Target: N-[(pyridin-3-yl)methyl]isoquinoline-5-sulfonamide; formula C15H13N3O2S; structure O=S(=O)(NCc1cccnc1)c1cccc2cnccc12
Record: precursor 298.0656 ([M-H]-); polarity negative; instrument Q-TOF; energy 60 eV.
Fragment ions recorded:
#m/z	intensità
128.050	100
144.046	74
141.046	55
78.034	49
101.039	19
116.050	14
147.013	14
63.962	10
64.969	9
114.035	4
158.008	3
77.965	3
217.077	3
